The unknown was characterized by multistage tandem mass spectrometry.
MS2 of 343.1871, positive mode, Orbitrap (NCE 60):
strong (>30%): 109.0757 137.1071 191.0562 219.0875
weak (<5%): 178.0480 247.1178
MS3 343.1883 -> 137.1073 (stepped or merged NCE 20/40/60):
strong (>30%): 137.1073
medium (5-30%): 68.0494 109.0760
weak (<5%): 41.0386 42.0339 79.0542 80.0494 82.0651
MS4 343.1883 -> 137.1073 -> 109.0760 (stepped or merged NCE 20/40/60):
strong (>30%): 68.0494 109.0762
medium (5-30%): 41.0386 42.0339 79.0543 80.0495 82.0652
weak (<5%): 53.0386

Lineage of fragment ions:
C17H23N6O2+ -(C9H10N4O2)-> C8H13N2+ -(C2H4)-> C6H9N2+
What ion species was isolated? [M+H]+. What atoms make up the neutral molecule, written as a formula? C17H22N6O2. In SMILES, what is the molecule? CCn1c(NCCCn2nc(C)cc2C)nc2cc(C(=O)O)cnc21.
